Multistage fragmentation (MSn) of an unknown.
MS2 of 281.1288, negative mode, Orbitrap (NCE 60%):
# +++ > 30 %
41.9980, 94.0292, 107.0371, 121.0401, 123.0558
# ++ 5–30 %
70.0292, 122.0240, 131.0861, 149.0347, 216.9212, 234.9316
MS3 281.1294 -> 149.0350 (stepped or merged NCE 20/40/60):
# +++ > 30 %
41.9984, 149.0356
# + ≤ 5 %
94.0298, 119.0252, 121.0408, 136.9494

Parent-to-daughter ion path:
C17H17N2O2- -(C10H12)-> C7H5N2O2-
ADDUCT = [M-H]-
FORMULA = C17H18N2O2
SMILES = O=C(NCc1cncc(O)c1)C1CC1(C)c1ccccc1
